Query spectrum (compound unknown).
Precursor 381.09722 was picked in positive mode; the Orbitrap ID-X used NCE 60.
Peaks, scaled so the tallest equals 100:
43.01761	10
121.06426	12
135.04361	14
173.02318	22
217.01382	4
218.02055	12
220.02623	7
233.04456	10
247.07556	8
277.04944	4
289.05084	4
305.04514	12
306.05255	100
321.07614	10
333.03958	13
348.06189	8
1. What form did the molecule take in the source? [M+H-H2O]+
2. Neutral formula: C21H18O8
3. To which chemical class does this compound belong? Benzenoids / Naphthacenes
4. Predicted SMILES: COc1cccc2c1C(=O)c1c(O)c3c(c(O)c1C2=O)CC(O)(C(C)=O)CC3O
5. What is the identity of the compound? Daunomycinone
6. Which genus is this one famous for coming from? Streptomyces
